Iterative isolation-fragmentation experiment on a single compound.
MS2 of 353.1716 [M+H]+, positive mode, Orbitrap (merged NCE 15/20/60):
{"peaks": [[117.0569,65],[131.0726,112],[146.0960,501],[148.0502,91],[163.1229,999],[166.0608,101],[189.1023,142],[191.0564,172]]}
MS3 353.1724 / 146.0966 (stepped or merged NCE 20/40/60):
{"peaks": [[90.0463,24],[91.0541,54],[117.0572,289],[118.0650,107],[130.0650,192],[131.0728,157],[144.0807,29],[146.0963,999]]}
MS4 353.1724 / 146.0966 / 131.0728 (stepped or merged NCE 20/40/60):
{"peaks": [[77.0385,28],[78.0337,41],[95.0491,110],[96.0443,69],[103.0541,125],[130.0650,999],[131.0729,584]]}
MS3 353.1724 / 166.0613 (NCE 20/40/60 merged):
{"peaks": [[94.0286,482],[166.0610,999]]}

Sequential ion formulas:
C18H21N6O2+, minus C8H9N5O2 gives C10H12N+, minus CH3 gives C9H9N+
formula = C18H20N6O2
smiles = O=C(NCc1nc(-c2ccco2)n[nH]1)N1CCC(c2ccccn2)CC1
